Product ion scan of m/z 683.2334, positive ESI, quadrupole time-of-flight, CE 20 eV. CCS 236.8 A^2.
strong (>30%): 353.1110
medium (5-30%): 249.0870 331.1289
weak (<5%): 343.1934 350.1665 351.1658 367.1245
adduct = [2M+Na]+
formula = C17H18N2O5
rdbe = 10
smiles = c1cc([N+](=O)[O-])ccc1OCC(=O)N1CCCC1c1ccc(C)o1
name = 1-[2-(5-methylfuran-2-yl)pyrrolidin-1-yl]-2-(4-nitrophenoxy)ethan-1-one
